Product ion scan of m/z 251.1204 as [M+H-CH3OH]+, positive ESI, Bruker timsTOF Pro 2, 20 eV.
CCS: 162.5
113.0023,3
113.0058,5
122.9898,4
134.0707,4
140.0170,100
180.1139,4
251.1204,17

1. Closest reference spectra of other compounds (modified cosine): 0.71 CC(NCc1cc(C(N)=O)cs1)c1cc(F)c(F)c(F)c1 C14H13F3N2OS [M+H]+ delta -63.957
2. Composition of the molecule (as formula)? C14H22N2O2S
3. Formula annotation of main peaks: 140.0170 C6H6NOS+, 122.9898 C6H3OS+, 113.0058 C5H5OS+
4. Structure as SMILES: COC1CCCCCC1NCc1cc(C(N)=O)cs1
